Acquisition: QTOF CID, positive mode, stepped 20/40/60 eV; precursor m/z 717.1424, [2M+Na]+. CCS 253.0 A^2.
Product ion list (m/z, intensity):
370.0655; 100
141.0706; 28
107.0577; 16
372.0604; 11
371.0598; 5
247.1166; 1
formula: C16H17N3O2S2
fragments: 370.0655 C16H17N3NaO2S2+
groups: sulfone, benzene ring
smiles: CCCNc1nnc(S(=O)(=O)Cc2cccc3ccccc23)s1
